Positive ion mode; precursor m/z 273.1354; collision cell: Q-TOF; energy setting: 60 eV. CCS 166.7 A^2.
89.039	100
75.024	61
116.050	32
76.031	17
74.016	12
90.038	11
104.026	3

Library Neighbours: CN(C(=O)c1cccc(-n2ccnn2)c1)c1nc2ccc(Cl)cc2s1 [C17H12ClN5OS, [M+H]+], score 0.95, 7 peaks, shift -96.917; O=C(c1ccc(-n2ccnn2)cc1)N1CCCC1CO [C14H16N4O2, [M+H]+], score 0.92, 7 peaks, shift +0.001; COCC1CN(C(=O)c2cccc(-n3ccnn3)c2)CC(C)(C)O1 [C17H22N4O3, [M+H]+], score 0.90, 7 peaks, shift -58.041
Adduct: [M+H]+
Formula: C14H16N4O2
Smiles: COC1CCN(C(=O)c2cccc(-n3ccnn3)c2)C1
